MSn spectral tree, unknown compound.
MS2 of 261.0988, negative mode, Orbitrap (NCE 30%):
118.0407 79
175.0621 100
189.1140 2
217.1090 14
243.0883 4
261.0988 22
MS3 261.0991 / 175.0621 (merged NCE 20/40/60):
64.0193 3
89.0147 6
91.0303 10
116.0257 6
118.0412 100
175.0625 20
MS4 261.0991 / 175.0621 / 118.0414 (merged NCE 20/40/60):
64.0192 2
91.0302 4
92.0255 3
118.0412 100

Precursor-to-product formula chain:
C12H13N4O3-, minus C4H6O2 gives C8H7N4O-, minus C2H3NO gives C6H4N3-
Adduct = [M-H]-
Formula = C12H14N4O3
Name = 4-[methyl(7H-pyrrolo[2,3-d]pyrimidine-4-carbonyl)amino]butanoic acid
Smiles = c1cc2c(C(=O)N(C)CCCC(=O)O)ncnc2[nH]1
